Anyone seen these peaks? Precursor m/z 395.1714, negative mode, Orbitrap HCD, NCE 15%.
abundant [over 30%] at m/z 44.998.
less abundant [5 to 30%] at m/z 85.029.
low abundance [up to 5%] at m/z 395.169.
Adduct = [M+HCOO]-
Formula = C19H26O6
Precursor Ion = C20H27O8-
Fragments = 85.029 C4H5O2-; 44.998 CHO2-
Smiles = OCC1=CC2OC(=O)C(=C)C2C(OC(=O)C(=C)C)CC(CO)CCC1
Reported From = Sigesbeckia orientalis, Parkinsonia aculeata
